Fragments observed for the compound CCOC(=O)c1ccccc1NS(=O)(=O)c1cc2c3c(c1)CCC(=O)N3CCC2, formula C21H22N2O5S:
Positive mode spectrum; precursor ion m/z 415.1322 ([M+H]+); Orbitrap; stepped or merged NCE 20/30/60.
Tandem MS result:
above 30% of base peak at m/z 186.0912 [C12H12NO+],202.0861,250.0531 [C12H12NO3S+].
5-30% at m/z 120.0441 [C7H6NO+],144.0803 [C10H10N+],158.0959 [C11H12N+],174.0911 [C11H12NO+],187.0987 [C12H13NO+],204.1017,305.1285,369.0905 [C19H17N2O4S+].
below 5% at m/z 214.0977.
